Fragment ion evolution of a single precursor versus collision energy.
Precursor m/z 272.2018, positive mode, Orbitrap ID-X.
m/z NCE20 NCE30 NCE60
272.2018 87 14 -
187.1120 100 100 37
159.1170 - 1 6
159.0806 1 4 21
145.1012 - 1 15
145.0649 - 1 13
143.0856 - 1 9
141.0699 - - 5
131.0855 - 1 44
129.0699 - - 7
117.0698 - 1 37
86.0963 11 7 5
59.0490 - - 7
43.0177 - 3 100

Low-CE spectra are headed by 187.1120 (C13H15O+); high-CE spectra are headed by 43.0177 (C2H3O+).
Question: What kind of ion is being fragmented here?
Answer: [M+H]+
Question: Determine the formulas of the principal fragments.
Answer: 187.1120 C13H15O+, 159.0806 C11H11O+, 145.1012 C11H13+, 145.0649 C10H9O+, 131.0855 C10H11+, 117.0698 C9H9+, 86.0963 C5H12N+, 43.0177 C2H3O+
Question: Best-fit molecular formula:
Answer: C18H25NO
Question: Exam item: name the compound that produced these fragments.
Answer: Nepinalone
Question: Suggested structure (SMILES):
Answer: CC1(CCN2CCCCC2)C(=O)CCc2ccccc21
